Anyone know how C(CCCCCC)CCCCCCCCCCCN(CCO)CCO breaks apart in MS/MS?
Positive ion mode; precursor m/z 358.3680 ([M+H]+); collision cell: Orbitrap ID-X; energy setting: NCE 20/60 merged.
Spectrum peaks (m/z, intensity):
41.0386: 76
42.0338: 59
43.0542: 74
44.0494: 126
45.0334: 44
57.0698: 315
70.0650: 477
71.0854: 98
88.0755: 413
102.0912: 94
106.0861: 140
358.3681: 1000
